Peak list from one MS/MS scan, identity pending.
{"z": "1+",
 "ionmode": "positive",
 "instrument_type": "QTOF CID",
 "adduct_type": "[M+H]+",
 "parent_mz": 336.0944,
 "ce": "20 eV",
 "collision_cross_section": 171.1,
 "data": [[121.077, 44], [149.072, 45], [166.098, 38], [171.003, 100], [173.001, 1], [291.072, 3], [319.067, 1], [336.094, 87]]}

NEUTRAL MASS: 335.0859
PRECURSOR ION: C16H19ClN3OS+
FRAGMENTS: 171.003 C8H8ClS+; 166.098 C8H12N3O+; 149.072 C8H9N2O+; 121.077 C7H9N2+
FORMULA: C16H18ClN3OS
RDBE: 9
GROUPS: amide, thiophene, pyrimidine, aryl chloride
NAME: N-(2-chloro-4,5,6,7-tetrahydro-1-benzothiophen-4-yl)-3-(2-methylpyrimidin-4-yl)propanamide
SMILES: Cc1nccc(CCC(=O)NC2CCCc3sc(Cl)cc32)n1
